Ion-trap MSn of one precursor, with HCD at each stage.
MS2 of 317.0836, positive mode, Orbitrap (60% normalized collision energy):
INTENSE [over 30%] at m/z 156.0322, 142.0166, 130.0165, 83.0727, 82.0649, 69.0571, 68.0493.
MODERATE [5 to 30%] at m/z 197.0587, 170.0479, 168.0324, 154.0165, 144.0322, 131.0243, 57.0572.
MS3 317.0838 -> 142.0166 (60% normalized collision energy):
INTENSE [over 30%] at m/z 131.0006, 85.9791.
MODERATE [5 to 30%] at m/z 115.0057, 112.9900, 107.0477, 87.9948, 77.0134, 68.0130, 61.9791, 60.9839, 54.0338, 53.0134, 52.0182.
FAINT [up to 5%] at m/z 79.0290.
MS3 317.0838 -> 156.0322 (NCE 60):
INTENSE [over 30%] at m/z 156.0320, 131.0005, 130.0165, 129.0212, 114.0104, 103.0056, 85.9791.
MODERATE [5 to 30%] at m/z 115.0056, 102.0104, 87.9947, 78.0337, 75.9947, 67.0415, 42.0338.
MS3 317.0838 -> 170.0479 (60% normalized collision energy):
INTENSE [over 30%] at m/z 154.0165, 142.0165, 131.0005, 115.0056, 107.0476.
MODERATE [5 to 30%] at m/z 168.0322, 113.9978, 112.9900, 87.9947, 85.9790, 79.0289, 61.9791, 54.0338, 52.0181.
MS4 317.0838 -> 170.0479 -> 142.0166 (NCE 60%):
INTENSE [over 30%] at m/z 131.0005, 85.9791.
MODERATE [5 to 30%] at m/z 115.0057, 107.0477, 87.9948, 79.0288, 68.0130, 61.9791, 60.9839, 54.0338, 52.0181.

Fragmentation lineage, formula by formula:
C12H18ClN4O2S+ -(C7H13NO2S)-> C5H5ClN3+
C12H18ClN4O2S+ -(C6H11NO2S)-> C6H7ClN3+
C12H18ClN4O2S+ -(C5H9NO2S)-> C7H9ClN3+ -(C2H4)-> C5H5ClN3+
adduct: [M+H]+
formula: C12H17ClN4O2S
smiles: O=S(=O)(C1CC1)N1CCCN(c2ncc(Cl)cn2)CC1
